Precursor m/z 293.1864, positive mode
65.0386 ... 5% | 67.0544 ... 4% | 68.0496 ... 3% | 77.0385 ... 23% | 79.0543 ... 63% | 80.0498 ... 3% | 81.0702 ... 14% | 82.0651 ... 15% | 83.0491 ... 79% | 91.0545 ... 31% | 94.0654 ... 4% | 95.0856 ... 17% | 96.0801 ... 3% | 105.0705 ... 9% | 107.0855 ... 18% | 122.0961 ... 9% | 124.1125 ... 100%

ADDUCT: [M+H]+
NEUTRAL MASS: 292.1787
FORMULA: C16H24N2O3
SMILES: CC(=O)NCC1CC2CCC(C1)N2C(=O)C12CC(CO1)C2
INSTRUMENT: Bruker timsTOF Pro 2
COLLISION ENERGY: 60 eV
CCS: 165.7
